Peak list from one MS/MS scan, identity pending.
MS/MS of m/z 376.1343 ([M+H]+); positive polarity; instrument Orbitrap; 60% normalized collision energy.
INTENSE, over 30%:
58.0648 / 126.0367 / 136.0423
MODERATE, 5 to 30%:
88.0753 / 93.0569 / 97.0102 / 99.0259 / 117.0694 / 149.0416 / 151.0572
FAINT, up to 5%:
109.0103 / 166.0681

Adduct [M+H]+ -> M = 376.1343 - 1.0073 = 375.1270 Da
formula_candidates=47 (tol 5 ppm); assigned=C15H25N3O4S2; error=-4.3 ppm; rdbe=5
My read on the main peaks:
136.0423 C4H10NO2S+, loss of C11H16N2O2S
126.0367 C6H8NS+, loss of C9H18N2O4S
99.0259 C5H7S+, loss of C10H19N3O4S
97.0102 C5H5S+, loss of C10H21N3O4S
58.0648 C3H8N+, loss of C12H18N2O4S2
Fragment-to-structure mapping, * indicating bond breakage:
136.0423 *C(C)(C)NS(C)(=O)=O
126.0367 *NCC(*)c1cccs1
99.0259 *C(*)c1cccs1
97.0102 *C(*)c1cccs1
What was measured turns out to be CC(C)(NS(C)(=O)=O)C(=O)NCC(c1cccs1)N1CCOCC1, i.e. C15H25N3O4S2.
